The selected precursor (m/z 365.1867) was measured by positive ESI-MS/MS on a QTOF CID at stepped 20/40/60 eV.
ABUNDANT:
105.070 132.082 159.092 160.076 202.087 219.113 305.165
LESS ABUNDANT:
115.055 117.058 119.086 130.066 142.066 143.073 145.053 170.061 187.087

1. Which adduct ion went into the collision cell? [M+H]+
2. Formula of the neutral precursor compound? C22H24N2O3
3. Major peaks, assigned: 202.087 C12H12NO2+, 160.076 C10H10NO+, 159.092 C10H11N2+
4. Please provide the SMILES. COC(=O)C(Cc1c[nH]c2ccccc12)NC(=O)CCc1ccc(C)cc1
